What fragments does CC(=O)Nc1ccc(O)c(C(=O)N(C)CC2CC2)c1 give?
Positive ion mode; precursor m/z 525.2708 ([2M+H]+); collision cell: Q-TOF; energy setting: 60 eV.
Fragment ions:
n, m/e, I(rel) [%], ion
1, 86.097, 19, C5H12N+
2, 136.040, 14, C7H6NO2+
3, 152.073, 12, C8H10NO2+
4, 164.073, 14, C9H10NO2+
5, 178.050, 100, 
6, 209.092, 15, 
